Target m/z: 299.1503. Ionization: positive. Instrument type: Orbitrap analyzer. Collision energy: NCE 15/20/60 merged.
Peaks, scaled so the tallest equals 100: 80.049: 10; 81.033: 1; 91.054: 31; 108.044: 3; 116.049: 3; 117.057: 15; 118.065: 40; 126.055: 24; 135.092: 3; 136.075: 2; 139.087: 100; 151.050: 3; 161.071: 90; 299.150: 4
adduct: [M+H]+
formula: C16H18N4O2
smiles: CN(Cc1cccc(=O)[nH]1)C(=O)Nc1cccc(C2CC2)n1
